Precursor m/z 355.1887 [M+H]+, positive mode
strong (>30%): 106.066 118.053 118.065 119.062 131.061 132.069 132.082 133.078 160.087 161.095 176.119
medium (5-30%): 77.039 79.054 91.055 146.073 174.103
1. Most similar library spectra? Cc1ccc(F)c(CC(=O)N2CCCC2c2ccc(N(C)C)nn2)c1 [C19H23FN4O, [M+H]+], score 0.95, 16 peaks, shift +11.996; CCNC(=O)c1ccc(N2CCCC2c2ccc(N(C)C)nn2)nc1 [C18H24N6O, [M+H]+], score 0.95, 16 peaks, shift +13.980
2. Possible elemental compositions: C18H22N6O2 (+2.8 ppm), C20H28F2OS (-4.1 ppm), C23H24F2O (+5.4 ppm); 51 CHNOPSFCl formulas within 10 ppm
3. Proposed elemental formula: C18H22N6O2
4. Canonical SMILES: CNC(=O)c1ccc(C(=O)N2CCCC2c2ccc(N(C)C)nn2)cn1
5. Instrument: Bruker timsTOF Pro 2
6. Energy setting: 60 eV
7. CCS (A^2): 193.4
